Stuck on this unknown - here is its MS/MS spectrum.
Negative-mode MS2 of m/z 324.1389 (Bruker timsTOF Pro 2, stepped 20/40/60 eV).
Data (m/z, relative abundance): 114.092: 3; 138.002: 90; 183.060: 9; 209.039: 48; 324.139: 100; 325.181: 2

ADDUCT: [M-H]-
FORMULA: C15H23N3O3S
SMILES: CCNC(=O)c1cc(NC(=O)N2CCOCC2CC)c(C)s1
